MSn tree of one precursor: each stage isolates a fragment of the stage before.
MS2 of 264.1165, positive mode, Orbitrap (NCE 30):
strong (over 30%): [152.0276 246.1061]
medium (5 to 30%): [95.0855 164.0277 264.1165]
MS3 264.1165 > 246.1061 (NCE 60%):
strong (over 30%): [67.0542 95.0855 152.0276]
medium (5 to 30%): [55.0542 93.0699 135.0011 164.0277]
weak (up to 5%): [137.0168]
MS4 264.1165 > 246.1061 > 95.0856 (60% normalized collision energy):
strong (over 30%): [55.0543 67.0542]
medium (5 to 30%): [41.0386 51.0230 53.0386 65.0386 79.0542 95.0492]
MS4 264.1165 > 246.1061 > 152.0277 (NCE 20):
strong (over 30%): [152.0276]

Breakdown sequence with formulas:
C13H18N3OS+ -(H2O)-> C13H16N3S+ -(C6H5N3S)-> C7H11+
C13H18N3OS+ -(H2O)-> C13H16N3S+ -(C7H10)-> C6H6N3S+
Q: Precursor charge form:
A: [M+H]+
Q: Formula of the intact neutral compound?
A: C13H17N3OS
Q: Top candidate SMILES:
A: OC1(CNc2ncnc3sccc23)CCCCC1
